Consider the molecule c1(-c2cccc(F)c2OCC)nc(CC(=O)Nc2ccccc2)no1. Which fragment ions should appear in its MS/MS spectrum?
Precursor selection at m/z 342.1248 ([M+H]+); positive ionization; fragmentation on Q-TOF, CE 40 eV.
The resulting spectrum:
(324.1136,47) = C18H15FN3O2+,(296.0842,60) = C16H11FN3O2+,(206.0488,68) = C10H7FN2O2+,(195.0570,123) = C9H8FN2O2+,(193.0416,45) = C9H6FN2O2+,(190.0669,84),(176.0822,103) = C9H10N3O+,(167.0510,129),(151.0550,130),(149.0404,197),(139.0562,366) = C8H8FO+,(139.0196,1000),(138.0355,53),(123.0610,101) = C8H8F+,(111.0245,48) = C6H4FO+,(109.0449,48) = C7H6F+,(94.0653,275) = C6H8N+,(91.0544,53) = C7H7+,(83.0293,46) = C5H4F+,(77.0387,75) = C6H5+
Ion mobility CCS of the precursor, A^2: 176.9
